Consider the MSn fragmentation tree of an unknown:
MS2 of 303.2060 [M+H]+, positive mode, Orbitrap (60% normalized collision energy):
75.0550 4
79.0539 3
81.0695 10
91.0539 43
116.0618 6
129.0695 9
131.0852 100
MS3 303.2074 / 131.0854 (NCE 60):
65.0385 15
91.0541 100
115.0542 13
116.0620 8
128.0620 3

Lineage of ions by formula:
C18H27N2O2+, minus C8H16N2O2 gives C10H11+
1. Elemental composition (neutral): C18H26N2O2
2. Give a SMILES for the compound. CN(C(=O)NC1CCC(O)CC1)C1CCc2ccccc2C1
3. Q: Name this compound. 3-methyl-1-[(1r,4r)-4-hydroxycyclohexyl]-3-(1,2,3,4-tetrahydronaphthalen-2-yl)urea
